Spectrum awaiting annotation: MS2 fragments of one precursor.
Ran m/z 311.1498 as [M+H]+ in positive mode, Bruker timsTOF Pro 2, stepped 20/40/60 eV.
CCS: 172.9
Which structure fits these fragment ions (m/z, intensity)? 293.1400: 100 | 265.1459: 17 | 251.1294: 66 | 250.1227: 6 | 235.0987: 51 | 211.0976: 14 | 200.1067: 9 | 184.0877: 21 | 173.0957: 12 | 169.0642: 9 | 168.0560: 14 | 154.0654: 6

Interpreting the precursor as [M+H]+ gives M = 311.1498 - 1.0073, i.e. 310.1425 Da.
How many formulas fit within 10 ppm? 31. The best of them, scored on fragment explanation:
C9H22N6O4S +0.6 ppm, 96%
C9H19F5N4O2 -0.9 ppm, 87%
C17H18N4O2 -1.5 ppm, 100%
C8H20FN8O2P -1.8 ppm, 97%
C10H15FN10O +3.5 ppm, 90%
Consensus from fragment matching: C17H18N4O2 (-1.5 ppm error, RDBE 11).
Assign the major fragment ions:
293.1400 C17H17N4O+, loss of water (H2O)
265.1459 C16H17N4+, loss of CH2O2
251.1294 C15H15N4+, loss of C2H4O2
235.0987 C14H11N4+, loss of C3H8O2
211.0976 C12H11N4+, loss of C5H8O2
184.0877 C11H10N3+, loss of C6H9NO2
168.0560 C10H6N3+, loss of C7H13NO2
Fragments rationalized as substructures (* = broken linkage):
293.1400 *Cc1ccc(CNc2cccc(-c3nc(C4CC4)n[nH]3)c2)o1
211.0976 *CNc1cccc(-c2nc(C3CC3)n[nH]2)c1
184.0877 *c1cccc(-c2nc(C3CC3)n[nH]2)c1
Top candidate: [5-({[3-(3-cyclopropyl-1H-1,2,4-triazol-5-yl)phenyl]amino}methyl)furan-2-yl]methanol, C17H18N4O2, SMILES OCc1ccc(CNc2cccc(-c3nc(C4CC4)n[nH]3)c2)o1
